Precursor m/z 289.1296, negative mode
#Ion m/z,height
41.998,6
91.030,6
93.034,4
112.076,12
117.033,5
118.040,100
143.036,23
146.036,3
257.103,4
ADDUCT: [M-H]-
NEUTRAL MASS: 290.1379
FORMULA: C14H18N4O3
FRAGMENTS: 143.036 C7H3N4-; 118.040 C6H4N3-; 112.076 C6H10NO-
GROUPS: ester, amide, methoxy, pyridine, imidazole
SMILES: COC(=O)C(C)(C)CCNC(=O)c1ccnc2nc[nH]c12
INSTRUMENT: Orbitrap ID-X
COLLISION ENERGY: 60% (normalized)
